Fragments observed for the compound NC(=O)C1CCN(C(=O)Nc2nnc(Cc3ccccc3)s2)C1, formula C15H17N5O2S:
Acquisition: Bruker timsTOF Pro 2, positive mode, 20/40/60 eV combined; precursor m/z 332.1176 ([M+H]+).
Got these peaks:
   Ion m/z      I [%] annotation
    69.009        4.4    C2HN2O+
    70.066        9.6     C4H8N+
    85.970        3.3
    86.061       14.0    C4H8NO+
    91.055       27.5      C7H7+
    98.060       31.7    C5H8NO+
   100.981        2.2
   115.087      100.0  C5H11N2O+
   139.992        8.6  C4H2N3OS+
   175.032        3.3   C9H7N2S+
   218.039       64.1 C10H8N3OS+
   220.035        3.8
